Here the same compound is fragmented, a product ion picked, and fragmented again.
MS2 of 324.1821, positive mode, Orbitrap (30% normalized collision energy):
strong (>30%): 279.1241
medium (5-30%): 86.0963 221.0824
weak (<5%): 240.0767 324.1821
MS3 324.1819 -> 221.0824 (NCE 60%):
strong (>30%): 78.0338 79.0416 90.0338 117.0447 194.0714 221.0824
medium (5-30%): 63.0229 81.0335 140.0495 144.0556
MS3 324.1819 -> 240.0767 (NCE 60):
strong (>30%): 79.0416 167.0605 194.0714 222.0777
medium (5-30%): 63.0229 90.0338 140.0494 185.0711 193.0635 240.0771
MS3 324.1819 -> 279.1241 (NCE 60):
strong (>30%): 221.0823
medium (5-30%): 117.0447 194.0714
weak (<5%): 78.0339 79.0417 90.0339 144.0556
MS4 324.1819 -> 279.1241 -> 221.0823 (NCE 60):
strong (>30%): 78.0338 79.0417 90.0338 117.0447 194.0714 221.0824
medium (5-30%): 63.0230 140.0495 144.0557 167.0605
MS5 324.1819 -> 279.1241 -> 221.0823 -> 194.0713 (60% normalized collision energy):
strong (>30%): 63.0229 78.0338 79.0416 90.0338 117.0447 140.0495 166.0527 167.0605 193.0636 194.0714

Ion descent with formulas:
C18H22N5O+ -(C5H13NO)-> C13H9N4+
C18H22N5O+ -(C2H7N)-> C16H15N4O+ -(C3H6O)-> C13H9N4+ -(CHN)-> C12H8N3+
{"adduct": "[M+H]+", "formula": "C18H21N5O", "smiles": "CC(CN(C)C)NC(=O)c1cccc2[nH]c(-c3ccncc3)nc12"}
